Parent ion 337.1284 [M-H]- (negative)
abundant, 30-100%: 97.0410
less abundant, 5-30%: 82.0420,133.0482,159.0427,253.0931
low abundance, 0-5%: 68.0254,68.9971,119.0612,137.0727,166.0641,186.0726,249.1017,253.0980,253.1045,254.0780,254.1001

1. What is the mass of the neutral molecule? 338.1354
2. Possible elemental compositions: C16H17F3N4O (+0.7 ppm), C10H22N6O5S (-4.6 ppm), C21H22O2S (+4.8 ppm), C11H23F4N2O3P (-7.6 ppm); 60 CHNOPSFCl formulas within 10 ppm
3. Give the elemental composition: C16H17F3N4O
4. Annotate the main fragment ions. 186.0726 C12H9FN-, 159.0427 C8H6F3-
5. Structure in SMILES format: c1cccc(C(F)(F)F)c1C1CCCC1NC(=O)Cn1ccnn1
6. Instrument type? Bruker timsTOF Pro 2
7. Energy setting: 40 eV
8. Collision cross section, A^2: 174.4
